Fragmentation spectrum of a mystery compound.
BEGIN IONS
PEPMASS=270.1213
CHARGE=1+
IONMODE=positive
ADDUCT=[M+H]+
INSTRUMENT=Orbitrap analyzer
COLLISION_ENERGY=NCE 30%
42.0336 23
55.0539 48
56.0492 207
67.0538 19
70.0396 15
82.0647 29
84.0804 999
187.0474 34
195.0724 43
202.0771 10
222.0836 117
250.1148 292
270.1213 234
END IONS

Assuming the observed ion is [M+H]+, M is 270.1213 - 1.0073 = 269.1140 Da.
5 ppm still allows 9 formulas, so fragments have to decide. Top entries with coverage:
C13H14F3N3 +0.2 ppm, 99%
C8H20FN5S2 -1.5 ppm, 95%
C7H16FN5O5 +1.8 ppm, 99%
Fragment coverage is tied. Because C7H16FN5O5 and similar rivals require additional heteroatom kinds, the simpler C13H14F3N3 is chosen (+0.2 ppm; RDBE 7).
Here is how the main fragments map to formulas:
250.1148 C13H14F2N3+, loss of hydrogen fluoride (FH)
222.0836 C11H10F2N3+, loss of C2H5F
195.0724 C10H9F2N2+, loss of C3H6FN
187.0474 C8H6F3N2+, loss of C5H9N
84.0804 C5H10N+, loss of C8H5F3N2; tetrahydropyridinium (piperidine type)
56.0492 C3H6N+, loss of C10H9F3N2
55.0539 C4H7+, loss of C9H8F3N3
The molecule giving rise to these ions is N1CCC(n2c(C(F)(F)F)nc3ccccc32)CC1 (C13H14F3N3).
